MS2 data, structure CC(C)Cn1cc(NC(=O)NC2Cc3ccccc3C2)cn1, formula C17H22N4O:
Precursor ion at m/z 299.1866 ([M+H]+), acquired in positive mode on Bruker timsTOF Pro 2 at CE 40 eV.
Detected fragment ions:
strong (>30%): 110.036 117.071
medium (5-30%): 84.056 115.055 127.062 166.098
weak (<5%): 91.055
